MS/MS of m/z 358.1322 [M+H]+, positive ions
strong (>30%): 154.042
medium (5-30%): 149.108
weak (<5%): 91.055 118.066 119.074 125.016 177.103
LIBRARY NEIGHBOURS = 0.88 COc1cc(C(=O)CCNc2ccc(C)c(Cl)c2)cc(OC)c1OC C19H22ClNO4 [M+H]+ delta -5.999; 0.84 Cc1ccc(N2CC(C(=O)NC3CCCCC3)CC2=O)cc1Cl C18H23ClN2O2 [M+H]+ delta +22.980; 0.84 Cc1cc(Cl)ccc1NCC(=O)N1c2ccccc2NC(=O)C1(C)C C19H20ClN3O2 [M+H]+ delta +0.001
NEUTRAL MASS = 357.1244
CANDIDATE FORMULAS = C11H22Cl2FN7O (+0.6 ppm), C19H20ClN3O2 (+1.5 ppm), C17H16F5N3 (-4.2 ppm), C11H17FN9O2P (+6.3 ppm), C15H24N3O3PS (-7.5 ppm); 73 CHNOPSFCl formulas within 10 ppm
FORMULA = C19H20ClN3O2
FRAGMENTS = 177.103 C10H13N2O+; 154.042 C8H9ClN+; 149.108 C9H13N2+
SMILES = Cc1c(Cl)cccc1NCC(=O)N1c2ccccc2NC(=O)C1(C)C
INSTRUMENT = Bruker timsTOF Pro 2
COLLISION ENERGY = 40 eV
CCS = 186.7
